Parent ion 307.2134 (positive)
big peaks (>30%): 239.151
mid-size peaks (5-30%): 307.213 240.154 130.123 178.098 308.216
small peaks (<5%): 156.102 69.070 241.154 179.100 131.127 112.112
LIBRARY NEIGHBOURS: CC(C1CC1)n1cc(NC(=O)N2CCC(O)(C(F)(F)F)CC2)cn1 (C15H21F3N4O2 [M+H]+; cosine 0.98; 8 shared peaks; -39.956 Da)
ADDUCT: [M+H]+
NEUTRAL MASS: 306.2056
CANDIDATE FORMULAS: C16H26N4O2 (+1.8 ppm), C14H31N2O3P (-3.6 ppm), C13H30N4O2S (-9.2 ppm); 11 CHNOPSFCl formulas within 10 ppm
FORMULA: C16H26N4O2
FRAGMENTS: 239.151 C11H19N4O2+, 178.098 C9H12N3O+, 156.102 C8H14NO2+, 130.123 C7H16NO+
RDBE: 6
GROUPS: alcohol; urea; piperidine; pyrazole
NAME: N-[1-(1-cyclopropylethyl)-1H-pyrazol-4-yl]-4-(hydroxymethyl)-4-methylpiperidine-1-carboxamide
SMILES: CC(C1CC1)n1cc(NC(=O)N2CCC(C)(CO)CC2)cn1
INSTRUMENT: Bruker timsTOF Pro 2
COLLISION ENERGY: 20 eV
CCS: 185.1
